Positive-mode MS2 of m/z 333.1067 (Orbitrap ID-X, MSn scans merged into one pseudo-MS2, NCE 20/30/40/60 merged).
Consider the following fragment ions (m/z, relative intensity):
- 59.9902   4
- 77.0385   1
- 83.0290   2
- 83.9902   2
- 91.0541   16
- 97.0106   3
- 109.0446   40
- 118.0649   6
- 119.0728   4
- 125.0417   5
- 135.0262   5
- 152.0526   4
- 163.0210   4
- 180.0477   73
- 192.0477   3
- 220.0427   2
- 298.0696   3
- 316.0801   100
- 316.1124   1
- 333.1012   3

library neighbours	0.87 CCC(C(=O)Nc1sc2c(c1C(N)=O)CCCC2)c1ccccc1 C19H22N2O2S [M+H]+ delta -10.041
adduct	[M+H]+
formula	C17H17FN2O2S
precursor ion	C17H18FN2O2S+
fragments	316.0801 C17H15FNO2S+; 180.0477 C9H10NOS+; 109.0446 C7H6F+
diagnostic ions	109.0446 = fluorobenzyl; 91.0541 = benzyl/tropylium
groups	amide; benzene ring; thiophene; aryl fluoride
smiles	NC(=O)c1c(NC(=O)Cc2ccc(F)cc2)sc2c1CCCC2
